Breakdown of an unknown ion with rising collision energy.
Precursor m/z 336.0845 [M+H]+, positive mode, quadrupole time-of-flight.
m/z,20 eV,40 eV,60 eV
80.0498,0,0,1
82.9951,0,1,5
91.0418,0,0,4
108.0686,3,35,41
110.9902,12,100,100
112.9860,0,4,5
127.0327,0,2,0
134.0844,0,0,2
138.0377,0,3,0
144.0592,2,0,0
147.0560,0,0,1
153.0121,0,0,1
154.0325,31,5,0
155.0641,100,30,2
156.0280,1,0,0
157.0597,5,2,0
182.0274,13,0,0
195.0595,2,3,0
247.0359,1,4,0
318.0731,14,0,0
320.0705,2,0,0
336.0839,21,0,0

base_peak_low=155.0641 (C7H11N2S+); base_peak_high=110.9902 (C5H3OS+)
Identify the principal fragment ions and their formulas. 318.0731 C15H16N3OS2+, 182.0274 C8H8NO2S+, 155.0641 C7H11N2S+, 154.0325 C7H8NOS+, 110.9902 C5H3OS+, 108.0686 C6H8N2+
Give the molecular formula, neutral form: C15H17N3O2S2
Give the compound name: N-{4-[(methylsulfanyl)methyl]pyridin-2-yl}-2-[(thiophen-2-yl)formamido]propanamide
Enter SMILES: CSCc1ccnc(NC(=O)C(C)NC(=O)c2cccs2)c1
